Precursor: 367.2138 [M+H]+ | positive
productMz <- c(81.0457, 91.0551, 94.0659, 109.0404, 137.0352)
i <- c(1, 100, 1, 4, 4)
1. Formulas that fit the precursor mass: C21H26N4O2 (+2.6 ppm), C13H27F5N4O2 (+3.0 ppm), C18H30ClF3N2 (+4.3 ppm), C18H27F5N2 (-8.0 ppm), C17H22N10 (+9.9 ppm); 41 CHNOPSFCl formulas within 10 ppm
2. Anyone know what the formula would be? C21H26N4O2
3. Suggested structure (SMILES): COc1ccc(C(=O)N2CCC3(CCN(Cc4ccccc4)C3)CC2)nn1
4. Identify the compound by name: 2-benzyl-8-(6-methoxypyridazine-3-carbonyl)-2,8-diazaspiro[4.5]decane
5. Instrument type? Bruker timsTOF Pro 2
6. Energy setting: 60 eV
7. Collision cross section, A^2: 185.1
